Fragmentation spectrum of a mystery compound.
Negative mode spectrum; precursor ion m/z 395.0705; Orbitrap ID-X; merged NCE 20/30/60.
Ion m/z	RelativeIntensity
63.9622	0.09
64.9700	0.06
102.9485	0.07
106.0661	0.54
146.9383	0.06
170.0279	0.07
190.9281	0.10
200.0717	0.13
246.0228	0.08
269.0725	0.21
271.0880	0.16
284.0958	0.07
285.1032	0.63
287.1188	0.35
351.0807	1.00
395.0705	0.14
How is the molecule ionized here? [M-H]-
What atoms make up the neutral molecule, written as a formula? C20H16N2O5S
SMILES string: CN1C(=O)c2cccc3c(S(=O)(=O)N(C)c4ccccc4C(=O)O)ccc1c23
